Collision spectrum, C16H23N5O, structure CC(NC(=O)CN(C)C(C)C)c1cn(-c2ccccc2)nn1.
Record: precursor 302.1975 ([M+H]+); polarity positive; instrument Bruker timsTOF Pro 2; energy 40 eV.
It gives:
abundant (>30%) at m/z 86.0964 [C5H12N+]; 144.0813.
less abundant (5-30%) at m/z 77.0387 [C6H5+]; 104.0496; 117.0705; 127.0546; 143.0732.
low abundance (<5%) at m/z 91.0543; 106.0646; 115.0545; 128.0496; 162.0926; 229.1099 [C12H13N4O+].
